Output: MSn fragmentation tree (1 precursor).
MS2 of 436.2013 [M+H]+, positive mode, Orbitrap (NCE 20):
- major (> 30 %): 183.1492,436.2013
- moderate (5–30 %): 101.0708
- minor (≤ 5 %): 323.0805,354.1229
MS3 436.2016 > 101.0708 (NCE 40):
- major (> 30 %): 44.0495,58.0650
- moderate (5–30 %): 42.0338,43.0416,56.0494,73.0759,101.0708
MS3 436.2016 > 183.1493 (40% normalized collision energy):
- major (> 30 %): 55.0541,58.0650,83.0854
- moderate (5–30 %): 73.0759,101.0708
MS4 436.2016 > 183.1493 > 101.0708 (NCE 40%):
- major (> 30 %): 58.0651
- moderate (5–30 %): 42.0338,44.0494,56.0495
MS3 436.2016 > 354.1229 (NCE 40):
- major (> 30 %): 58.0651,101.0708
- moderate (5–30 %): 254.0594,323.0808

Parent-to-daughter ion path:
C20H30N5O4S+ -(C16H21N3O3S)-> C4H9N2O+
C20H30N5O4S+ -(C10H11N3O3S)-> C10H19N2O+ -(C6H10)-> C4H9N2O+
C20H30N5O4S+ -(C6H10)-> C14H20N5O4S+
Question: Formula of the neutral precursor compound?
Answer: C20H29N5O4S
Question: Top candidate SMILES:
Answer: CN(CCNC(=O)c1nnc(-c2ccc(S(=O)(=O)N(C)C)cc2)o1)C1CCCCC1
Question: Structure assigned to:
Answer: N-{2-[CYCLOHEXYL(METHYL)AMINO]ETHYL}-5-[4-(DIMETHYLSULFAMOYL)PHENYL]-1,3,4-OXADIAZOLE-2-CARBOXAMIDE
